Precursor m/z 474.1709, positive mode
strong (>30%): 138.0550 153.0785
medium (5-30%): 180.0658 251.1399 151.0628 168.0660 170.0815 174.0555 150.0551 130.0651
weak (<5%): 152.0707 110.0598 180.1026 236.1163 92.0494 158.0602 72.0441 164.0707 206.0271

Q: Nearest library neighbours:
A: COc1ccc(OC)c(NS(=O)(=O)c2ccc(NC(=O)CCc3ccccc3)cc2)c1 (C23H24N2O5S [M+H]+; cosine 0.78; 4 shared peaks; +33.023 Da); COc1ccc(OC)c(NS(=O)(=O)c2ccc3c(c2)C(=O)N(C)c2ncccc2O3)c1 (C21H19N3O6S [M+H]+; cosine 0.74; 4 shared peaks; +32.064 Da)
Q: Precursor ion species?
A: [M+H]+
Q: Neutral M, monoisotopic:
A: 473.1621
Q: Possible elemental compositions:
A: C20H34ClF2NO3S2 (-0.1 ppm), C13H31ClF3N7O2S2 (+3.2 ppm), C23H27N3O6S (+3.3 ppm), C20H31ClF3NO4S (+4.6 ppm); 132 CHNOPSFCl formulas within 5 ppm
Q: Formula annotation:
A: C23H27N3O6S
Q: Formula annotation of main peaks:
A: 251.1399 C13H19N2O3+, 180.1026 C10H14NO2+, 180.0658 C9H10NO3+, 153.0785 C8H11NO2+, 152.0707 C8H10NO2+, 151.0628 C8H9NO2+, 150.0551 C8H8NO2+, 130.0651 C9H8N+
Q: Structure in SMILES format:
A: c12ccc(S(=O)(=O)Nc3cc(C(=O)N(CC)CC)cc(OC)c3OC)cc1c(C)cc(=O)[nH]2
Q: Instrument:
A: Orbitrap ID-X
Q: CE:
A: NCE 60%
